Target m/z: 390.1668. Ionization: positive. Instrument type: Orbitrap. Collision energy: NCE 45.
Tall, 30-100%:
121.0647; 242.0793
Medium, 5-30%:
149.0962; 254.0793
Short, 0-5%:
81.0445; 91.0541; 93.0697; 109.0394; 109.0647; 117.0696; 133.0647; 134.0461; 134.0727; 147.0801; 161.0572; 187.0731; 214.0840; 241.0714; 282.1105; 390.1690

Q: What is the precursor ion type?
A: [M+H]+
Q: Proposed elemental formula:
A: C20H19N7O2
Q: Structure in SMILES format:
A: c1nn(CCCc2ccc(OC)cc2)c2nc(N)n3nc(-c4ccco4)nc3c12
